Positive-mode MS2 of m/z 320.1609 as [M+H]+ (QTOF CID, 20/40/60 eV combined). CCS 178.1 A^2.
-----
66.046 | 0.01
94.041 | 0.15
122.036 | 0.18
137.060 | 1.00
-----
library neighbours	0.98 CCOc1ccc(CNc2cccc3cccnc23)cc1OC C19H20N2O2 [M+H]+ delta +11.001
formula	C16H21N3O4
fragments	137.060 C8H9O2+
smiles	COc1ccc(CN(C)C(=O)CCCc2nc(C)no2)cc1O
